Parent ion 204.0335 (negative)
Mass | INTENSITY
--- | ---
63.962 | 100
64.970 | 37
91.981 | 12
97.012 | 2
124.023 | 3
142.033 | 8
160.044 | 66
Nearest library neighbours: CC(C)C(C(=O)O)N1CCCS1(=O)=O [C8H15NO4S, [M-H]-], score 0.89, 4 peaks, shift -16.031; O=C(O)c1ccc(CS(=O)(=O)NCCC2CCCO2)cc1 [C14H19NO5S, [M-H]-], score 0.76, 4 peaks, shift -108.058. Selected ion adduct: [M-H]-. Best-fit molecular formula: C7H11NO4S. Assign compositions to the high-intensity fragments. 160.044 C6H10NO2S-, 142.033 C6H8NOS-, 91.981 CH2NO2S-, 64.970 HO2S-, 63.962 O2S-. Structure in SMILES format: O=C(O)C1C2CCCN(C2)S1(=O)=O. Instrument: Orbitrap ID-X, MSn scans merged into one pseudo-MS2. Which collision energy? NCE 15/20/40/60 merged.
